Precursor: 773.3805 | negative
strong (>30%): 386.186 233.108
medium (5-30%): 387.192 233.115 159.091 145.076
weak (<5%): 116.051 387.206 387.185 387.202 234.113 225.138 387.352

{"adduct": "[2M-H]-", "formula": "C24H25N3O2", "fragments": "386.186 C24H24N3O2-, 233.108 C16H13N2-, 159.091 C10H11N2-, 145.076 C9H9N2-, 116.051 C8H6N-", "smiles": "Cc1ccc(-c2nn(-c3ccccc3)cc2CNC2CC3(C2)CC3C(=O)O)cc1", "instrument": "Bruker timsTOF Pro 2", "collision_energy": "60 eV", "ccs": "272.8"}
